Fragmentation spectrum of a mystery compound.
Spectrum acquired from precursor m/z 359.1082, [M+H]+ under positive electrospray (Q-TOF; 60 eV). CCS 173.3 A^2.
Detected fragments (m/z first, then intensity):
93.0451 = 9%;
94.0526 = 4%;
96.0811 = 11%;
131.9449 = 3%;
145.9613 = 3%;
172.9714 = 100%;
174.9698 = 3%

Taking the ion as [M+H]+, the neutral mass is 359.1082 - 1.0073 = 358.1009 Da.
Allowing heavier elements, C14H23BrN4O2 fits at +1.4 ppm (RDBE 5).
Given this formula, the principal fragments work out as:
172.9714 C5H6BrN2+, loss of C9H18N2O2
96.0811 C6H10N+, loss of C8H14BrN3O2
94.0526 C5H6N2+, loss of C9H18BrN2O2
93.0451 C5H5N2+, loss of C9H19BrN2O2
Assign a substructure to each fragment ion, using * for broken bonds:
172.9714 *Cc1nn(C)cc1Br
94.0526 *Cc1nn(C)cc1*
93.0451 *Cc1nn(C)cc1*
Our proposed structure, CN(C)C(=O)CC1(O)CCCN(Cc2nn(C)cc2Br)C1, matches the formula C14H23BrN4O2.
